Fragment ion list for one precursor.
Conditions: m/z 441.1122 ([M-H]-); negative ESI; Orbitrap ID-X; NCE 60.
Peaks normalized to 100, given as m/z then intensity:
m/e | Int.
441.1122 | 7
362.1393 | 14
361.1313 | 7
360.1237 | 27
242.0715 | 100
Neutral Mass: 442.1212
Precursor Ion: C23H17N6O2S-
Fragments: 362.1393 C23H16N5-; 361.1313 C23H15N5-; 360.1237 C23H14N5-
Formula: C23H18N6O2S
Rdbe: 18
Class: Pyrimidines and pyrimidine derivatives
Smiles: NS(=O)(=O)c1ccc(Nc2nc(-c3cccc(-c4ccccc4)c3)c3[nH]cnc3n2)cc1
Name: CDK2 inhibitor 73
